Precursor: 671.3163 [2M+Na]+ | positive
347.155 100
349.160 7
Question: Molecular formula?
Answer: C17H22F2N2O2
Question: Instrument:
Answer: Bruker timsTOF Pro 2
Question: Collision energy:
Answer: 20/40/60 eV combined
Question: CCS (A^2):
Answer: 234.9
